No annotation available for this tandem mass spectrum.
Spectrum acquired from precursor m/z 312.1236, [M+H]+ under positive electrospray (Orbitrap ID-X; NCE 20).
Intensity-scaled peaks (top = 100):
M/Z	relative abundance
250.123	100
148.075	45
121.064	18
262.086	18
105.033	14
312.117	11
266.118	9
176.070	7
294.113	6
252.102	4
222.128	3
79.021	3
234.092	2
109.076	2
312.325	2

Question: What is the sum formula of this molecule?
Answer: C18H17NO4
Question: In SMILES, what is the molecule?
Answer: COC(=O)C(O)(c1ccccc1)C1C(=O)N(C)c2ccccc21
Question: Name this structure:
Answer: methyl hydroxy(1-methyl-2-oxo-2,3-dihydro-1H-indol-3-yl)phenylacetate
